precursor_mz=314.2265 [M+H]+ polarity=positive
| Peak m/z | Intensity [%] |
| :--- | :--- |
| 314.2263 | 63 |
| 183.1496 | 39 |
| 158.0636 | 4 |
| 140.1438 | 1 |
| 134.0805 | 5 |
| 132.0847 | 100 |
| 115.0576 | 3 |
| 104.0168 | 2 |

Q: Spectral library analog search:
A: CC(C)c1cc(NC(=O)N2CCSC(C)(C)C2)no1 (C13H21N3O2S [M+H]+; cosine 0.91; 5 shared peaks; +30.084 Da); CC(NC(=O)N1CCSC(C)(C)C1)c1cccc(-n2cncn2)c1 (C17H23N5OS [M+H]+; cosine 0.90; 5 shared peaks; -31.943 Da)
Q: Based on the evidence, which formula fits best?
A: C16H31N3OS
Q: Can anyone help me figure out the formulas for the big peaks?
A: 183.1496 C10H19N2O+, 158.0636 C7H12NOS+, 132.0847 C6H14NS+
Q: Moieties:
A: tertiary amine, urea, thioether
Q: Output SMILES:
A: CC1CCSCCN1C(=O)NC1CCC(CN(C)C)CC1
Q: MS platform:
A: Bruker timsTOF Pro 2
Q: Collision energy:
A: 20 eV
Q: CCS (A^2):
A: 190.0
